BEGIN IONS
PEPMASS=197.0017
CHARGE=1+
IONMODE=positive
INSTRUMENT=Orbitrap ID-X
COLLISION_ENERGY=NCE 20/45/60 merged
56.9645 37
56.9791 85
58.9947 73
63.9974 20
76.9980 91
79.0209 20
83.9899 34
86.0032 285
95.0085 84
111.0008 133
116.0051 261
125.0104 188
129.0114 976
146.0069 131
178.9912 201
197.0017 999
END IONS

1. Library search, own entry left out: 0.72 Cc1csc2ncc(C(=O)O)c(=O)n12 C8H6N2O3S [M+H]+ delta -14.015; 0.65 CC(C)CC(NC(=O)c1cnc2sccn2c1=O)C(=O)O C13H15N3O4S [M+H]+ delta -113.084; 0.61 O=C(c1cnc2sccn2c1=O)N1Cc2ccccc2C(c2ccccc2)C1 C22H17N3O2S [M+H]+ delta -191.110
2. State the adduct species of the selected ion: [M+H]+
3. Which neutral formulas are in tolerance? C7H4N2O3S (+0.8 ppm), C5H6F2N2S2 (+1.9 ppm), C6H6ClFO4 (+2.9 ppm), C7H2ClFN4 (-4.0 ppm), C10F4 (+4.1 ppm); 7 CHNOPSFCl formulas within 5 ppm
4. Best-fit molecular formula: C7H4N2O3S
5. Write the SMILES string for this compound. O=C(O)c1cnc2sccn2c1=O
